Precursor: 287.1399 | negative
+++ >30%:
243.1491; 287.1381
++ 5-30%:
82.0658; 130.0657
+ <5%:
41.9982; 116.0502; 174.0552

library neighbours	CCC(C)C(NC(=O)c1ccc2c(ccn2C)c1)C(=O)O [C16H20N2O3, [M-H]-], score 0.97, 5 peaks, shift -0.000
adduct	[M-H]-
candidate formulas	C16H20N2O3 (-0.7 ppm), C12H24F3O2P (+2.0 ppm), C10H21N6O2P (+2.8 ppm), C9H20N8OS (-3.1 ppm), C9H17FN8O2 (+4.6 ppm); 13 CHNOPSFCl formulas within 5 ppm
formula	C16H20N2O3
groups	carboxylic acid; amide; benzene ring; indole
smiles	CC(C)CC(NC(=O)c1ccc2ccn(C)c2c1)C(=O)O
instrument	Orbitrap ID-X, MSn scans merged into one pseudo-MS2
collision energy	NCE 20/30/40/60 merged
